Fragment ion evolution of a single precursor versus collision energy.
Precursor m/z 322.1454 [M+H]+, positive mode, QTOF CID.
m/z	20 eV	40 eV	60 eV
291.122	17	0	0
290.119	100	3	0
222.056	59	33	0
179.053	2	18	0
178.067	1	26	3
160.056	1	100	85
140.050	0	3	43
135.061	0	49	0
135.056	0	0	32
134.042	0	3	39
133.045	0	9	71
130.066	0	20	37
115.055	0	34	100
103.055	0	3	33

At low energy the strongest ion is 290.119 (C16H17FNO3+), but at high energy 115.055 (C9H7+) outgrows it.
- What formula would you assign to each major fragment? 290.119 C16H17FNO3+; 222.056 C11H9FNO3+; 178.067 C10H9FNO+; 160.056 C10H7FN+; 135.061 C9H8F+; 134.042 C8H5FN+; 133.045 C9H6F+; 130.066 C9H8N+
- Determine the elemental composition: C17H20FNO4
- Please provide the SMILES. COC1(CC(=O)N2CCc3cc(F)c(C(=O)O)cc3C2)CCC1
